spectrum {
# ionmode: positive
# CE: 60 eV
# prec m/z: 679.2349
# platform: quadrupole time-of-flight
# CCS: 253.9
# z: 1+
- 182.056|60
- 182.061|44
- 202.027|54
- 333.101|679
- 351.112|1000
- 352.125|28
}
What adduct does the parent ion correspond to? [2M+Na]+
Uncharged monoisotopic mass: 328.1223
What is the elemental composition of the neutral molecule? C18H17FN2O3
Double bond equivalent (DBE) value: 11
Top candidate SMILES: O=C(NCC(=O)N1CCCc2cccc(O)c21)c1cccc(F)c1
